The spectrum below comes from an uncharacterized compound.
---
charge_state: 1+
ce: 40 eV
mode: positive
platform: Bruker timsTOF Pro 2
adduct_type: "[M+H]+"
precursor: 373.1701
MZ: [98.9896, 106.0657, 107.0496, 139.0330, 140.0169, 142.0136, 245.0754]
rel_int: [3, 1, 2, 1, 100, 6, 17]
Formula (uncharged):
C19H24N4O2S
Structure, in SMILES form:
CC(=O)N1CCN(Cc2ccc(NC(=O)c3nc(C)sc3C)cc2)CC1
